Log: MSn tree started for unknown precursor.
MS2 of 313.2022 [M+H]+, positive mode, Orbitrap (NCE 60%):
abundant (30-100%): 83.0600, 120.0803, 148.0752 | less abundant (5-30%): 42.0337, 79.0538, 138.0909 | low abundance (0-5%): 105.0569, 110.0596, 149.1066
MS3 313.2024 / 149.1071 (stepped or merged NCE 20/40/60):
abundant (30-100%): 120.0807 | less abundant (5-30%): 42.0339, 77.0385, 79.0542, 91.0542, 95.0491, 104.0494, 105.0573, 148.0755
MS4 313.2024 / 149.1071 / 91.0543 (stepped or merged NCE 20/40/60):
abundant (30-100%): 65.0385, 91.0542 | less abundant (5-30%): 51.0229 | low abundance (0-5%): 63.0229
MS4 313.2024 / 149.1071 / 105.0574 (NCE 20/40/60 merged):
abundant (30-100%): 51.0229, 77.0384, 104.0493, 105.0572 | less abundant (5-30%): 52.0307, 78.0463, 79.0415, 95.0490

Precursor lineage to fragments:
C18H25N4O+, minus C9H12N2O gives C9H13N2+, minus C2H6N2 gives C7H7+
C18H25N4O+, minus C9H12N2O gives C9H13N2+, minus C2H6N gives C7H7N+
formula	C18H24N4O
smiles	CN(C)c1cccc(C(=O)N2CCCCC2c2ccnn2C)c1
